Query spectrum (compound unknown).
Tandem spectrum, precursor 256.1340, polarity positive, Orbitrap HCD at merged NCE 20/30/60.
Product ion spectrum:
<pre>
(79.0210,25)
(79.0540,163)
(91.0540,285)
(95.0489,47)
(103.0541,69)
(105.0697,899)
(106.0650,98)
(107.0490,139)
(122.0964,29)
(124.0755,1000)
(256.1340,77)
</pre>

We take [M+H]+, so the intact neutral weighs 256.1340 - 1.0073 = 255.1267 Da.
Got 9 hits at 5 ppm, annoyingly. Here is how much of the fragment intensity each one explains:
C13H18FNO3 -1.4 ppm, 99%
C16H17NO2 +3.1 ppm, 99%
C6H18FN7OS -4.1 ppm, 92%
Coverage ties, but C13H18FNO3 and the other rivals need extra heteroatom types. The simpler C16H17NO2 is right (+3.1 ppm; RDBE 9).
The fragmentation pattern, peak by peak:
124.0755 C7H10NO+, loss of C9H8O
107.0490 C7H7O+, loss of C9H11NO
105.0697 C8H9+, loss of C8H9NO2
91.0540 C7H7+, loss of C9H11NO2; benzyl/tropylium
79.0540 C6H7+, loss of C10H11NO2
The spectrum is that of N-(2-hydroxy-5-methylphenyl)-3-phenylpropanamide, C16H17NO2, SMILES c1cccc(CCC(=O)Nc2cc(C)ccc2O)c1.
